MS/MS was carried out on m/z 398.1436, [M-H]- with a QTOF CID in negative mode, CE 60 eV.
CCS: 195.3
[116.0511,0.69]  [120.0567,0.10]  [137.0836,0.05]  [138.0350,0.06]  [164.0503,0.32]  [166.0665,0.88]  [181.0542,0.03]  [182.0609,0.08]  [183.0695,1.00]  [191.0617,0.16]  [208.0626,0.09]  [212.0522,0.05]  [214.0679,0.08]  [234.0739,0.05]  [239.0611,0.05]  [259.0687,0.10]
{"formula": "C20H19F2N5O2", "smiles": "O=C(NC1CCc2ncnn2C1)c1ccccc1Nc1ccc(OC(F)F)cc1"}
